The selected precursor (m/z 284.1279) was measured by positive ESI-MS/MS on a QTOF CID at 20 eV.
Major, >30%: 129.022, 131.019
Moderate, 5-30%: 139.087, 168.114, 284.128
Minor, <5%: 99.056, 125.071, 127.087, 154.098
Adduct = [M+H]+
Neutral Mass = 283.1200
Precursor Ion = C12H19ClN5O+
Fragments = 168.114 C8H14N3O+; 139.087 C7H11N2O+; 129.022 C5H6ClN2+
Formula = C12H18ClN5O
Rdbe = 6
Groups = tertiary amine, urea, piperidine, pyrazole, aryl chloride
Smiles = CN1C(=O)NC2CN(Cc3c(Cl)cnn3C)CCC21
Name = (3aR,7aS)-5-[(4-chloro-1-methyl-1H-pyrazol-5-yl)methyl]-1-methyl-octahydro-1H-imidazo[4,5-c]pyridin-2-one
